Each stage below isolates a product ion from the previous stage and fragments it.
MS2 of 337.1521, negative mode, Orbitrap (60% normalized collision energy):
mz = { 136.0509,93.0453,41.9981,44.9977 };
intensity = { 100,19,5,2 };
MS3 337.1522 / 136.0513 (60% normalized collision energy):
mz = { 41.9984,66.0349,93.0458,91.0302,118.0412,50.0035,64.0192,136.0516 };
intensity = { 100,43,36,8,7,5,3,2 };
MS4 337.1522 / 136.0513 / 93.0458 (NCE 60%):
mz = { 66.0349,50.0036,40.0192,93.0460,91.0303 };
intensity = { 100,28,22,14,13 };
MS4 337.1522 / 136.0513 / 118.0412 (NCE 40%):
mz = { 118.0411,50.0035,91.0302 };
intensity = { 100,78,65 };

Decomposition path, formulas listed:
C15H21N4O5-, minus C9H15NO4 gives C6H6N3O-, minus CHNO gives C5H5N2-
C15H21N4O5-, minus C9H15NO4 gives C6H6N3O-, minus H2O gives C6H4N3-
Precursor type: [M+HCOO]-
Elemental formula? C14H20N4O3
Structure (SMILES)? CC1(C)CC(NC(=O)Nc2ccc(C(N)=O)nc2)CCO1
Identity: 5-{[(2,2-dimethyloxan-4-yl)carbamoyl]amino}pyridine-2-carboxamide
